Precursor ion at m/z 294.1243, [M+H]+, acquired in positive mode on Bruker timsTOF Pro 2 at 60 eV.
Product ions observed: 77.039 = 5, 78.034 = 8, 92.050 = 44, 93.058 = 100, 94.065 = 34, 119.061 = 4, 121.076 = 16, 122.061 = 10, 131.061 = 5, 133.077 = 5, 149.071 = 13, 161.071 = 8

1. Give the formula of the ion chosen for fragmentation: C17H16N3O2+
2. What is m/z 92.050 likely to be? C6H6N+
3. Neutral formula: C17H15N3O2
4. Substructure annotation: amide; nitrile; benzene ring; pyridine
5. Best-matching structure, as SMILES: Cc1ccc(C(=O)N2CC(Oc3ccc(C#N)cc3)C2)cn1
6. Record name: 4-{[1-(6-methylpyridine-3-carbonyl)azetidin-3-yl]oxy}benzonitrile
